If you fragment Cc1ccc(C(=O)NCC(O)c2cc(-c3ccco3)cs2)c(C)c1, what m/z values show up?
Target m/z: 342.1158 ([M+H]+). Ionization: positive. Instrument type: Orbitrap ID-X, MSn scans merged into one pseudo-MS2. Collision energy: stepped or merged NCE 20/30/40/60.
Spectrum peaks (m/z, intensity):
133.065, 100 / 105.070, 71 / 79.054, 54 / 77.038, 40 / 95.049, 37 / 103.054, 29 / 324.105, 14 / 51.023, 14 / 123.080, 12 / 53.039, 7 / 174.091, 4 / 65.038, 4.
